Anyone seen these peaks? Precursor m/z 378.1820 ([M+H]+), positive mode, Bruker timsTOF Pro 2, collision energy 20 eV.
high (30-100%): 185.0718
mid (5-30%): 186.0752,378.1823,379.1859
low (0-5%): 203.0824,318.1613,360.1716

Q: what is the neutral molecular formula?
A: C22H23N3O3
Q: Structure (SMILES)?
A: COC(=O)C(C)(C)c1ccc(NC(=O)c2cc(C)n(-c3ccccc3)n2)cc1
